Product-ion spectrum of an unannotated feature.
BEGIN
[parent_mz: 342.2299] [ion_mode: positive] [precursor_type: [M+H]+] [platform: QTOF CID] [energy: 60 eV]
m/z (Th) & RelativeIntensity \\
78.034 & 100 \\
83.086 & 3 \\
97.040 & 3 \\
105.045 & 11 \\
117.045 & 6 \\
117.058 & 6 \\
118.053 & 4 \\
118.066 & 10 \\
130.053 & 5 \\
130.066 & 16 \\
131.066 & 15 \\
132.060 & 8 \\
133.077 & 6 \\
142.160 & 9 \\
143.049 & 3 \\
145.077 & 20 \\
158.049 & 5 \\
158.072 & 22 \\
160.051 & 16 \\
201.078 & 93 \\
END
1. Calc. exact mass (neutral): 341.2216
2. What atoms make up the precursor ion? C19H28N5O+
3. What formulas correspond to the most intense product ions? 201.078 C10H9N4O+; 160.051 C8H6N3O+; 158.072 C9H8N3+; 142.160 C9H20N+; 78.034 C5H4N+
4. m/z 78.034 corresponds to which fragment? C5H4N+
5. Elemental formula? C19H27N5O
6. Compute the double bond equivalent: 9
7. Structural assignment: Cc1cc(NC(=O)N(C)CCC2CCCCC2)n(-c2ccccn2)n1
